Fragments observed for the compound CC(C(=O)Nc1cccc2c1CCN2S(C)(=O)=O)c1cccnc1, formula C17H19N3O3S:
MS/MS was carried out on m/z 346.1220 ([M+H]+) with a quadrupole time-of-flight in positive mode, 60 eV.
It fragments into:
{"ms2": [[106.0656, 100, "C7H8N+"], [134.0607, 83, "C8H8NO+"], [133.0764, 73, "C8H9N2+"], [107.0730, 33, "C7H9N+"], [132.0687, 23, "C8H8N2+"], [117.0575, 18, "C8H7N+"], [80.0497, 17, "C5H6N+"], [266.1295, 10, "C16H16N3O+"]]}
Collision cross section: 169.0
